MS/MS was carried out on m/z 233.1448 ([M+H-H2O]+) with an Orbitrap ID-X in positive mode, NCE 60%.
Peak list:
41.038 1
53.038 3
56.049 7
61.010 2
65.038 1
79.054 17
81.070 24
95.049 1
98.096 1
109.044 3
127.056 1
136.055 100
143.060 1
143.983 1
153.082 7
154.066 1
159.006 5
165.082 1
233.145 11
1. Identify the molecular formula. C14H19FN2O
2. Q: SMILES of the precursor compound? C1CC(CN)C(NC(=O)c2cc(C)cc(F)c2)C1
